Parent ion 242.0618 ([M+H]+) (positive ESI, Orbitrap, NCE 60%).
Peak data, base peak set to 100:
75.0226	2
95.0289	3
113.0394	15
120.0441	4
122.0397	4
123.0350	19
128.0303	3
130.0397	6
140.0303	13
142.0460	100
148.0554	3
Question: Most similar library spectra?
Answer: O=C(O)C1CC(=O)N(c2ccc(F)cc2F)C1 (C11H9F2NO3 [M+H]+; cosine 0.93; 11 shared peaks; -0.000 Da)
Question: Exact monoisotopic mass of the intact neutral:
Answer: 241.0550
Question: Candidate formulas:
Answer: C7H8FN7S (-0.3 ppm), C11H9F2NO3 (-2.2 ppm), C7H16NO4PS (+3.1 ppm), C6H15N3O3S2 (-4.0 ppm); 10 CHNOPSFCl formulas within 5 ppm
Question: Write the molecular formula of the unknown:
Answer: C11H9F2NO3
Question: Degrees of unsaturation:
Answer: 7
Question: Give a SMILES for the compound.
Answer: O=C(O)C1CC(=O)N(c2c(F)cccc2F)C1
Question: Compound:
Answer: 1-(2,6-difluorophenyl)-5-oxopyrrolidine-3-carboxylic acid
